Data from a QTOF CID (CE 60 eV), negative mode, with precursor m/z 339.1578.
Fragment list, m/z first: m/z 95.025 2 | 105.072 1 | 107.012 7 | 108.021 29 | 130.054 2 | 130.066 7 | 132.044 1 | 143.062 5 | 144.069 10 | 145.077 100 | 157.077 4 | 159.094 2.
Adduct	[M-H]-
Formula	C17H20N6O2
Groups	amide, benzene ring, imidazole, pyrazole
Smiles	CNC(=O)Cn1cc(NC(=O)Cn2cnc3cc(C)c(C)cc32)cn1
